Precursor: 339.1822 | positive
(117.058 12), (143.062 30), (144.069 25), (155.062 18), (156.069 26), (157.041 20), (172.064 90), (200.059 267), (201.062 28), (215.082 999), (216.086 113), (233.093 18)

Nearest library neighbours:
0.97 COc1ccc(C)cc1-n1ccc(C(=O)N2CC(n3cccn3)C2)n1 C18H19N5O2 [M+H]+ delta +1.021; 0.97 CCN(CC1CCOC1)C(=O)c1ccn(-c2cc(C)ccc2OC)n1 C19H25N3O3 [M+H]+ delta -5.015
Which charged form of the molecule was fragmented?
[M+H]+
Neutral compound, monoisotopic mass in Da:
338.1743
Formula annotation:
C19H22N4O2
What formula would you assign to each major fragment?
215.082 C12H11N2O2+; 200.059 C11H8N2O2+; 172.064 C10H8N2O+
Structural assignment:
COc1ccc(C)cc1-n1ccc(C(=O)N(CCC#N)CC2CC2)n1
Instrument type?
Bruker timsTOF Pro 2
CE:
40 eV
CCS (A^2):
183.3
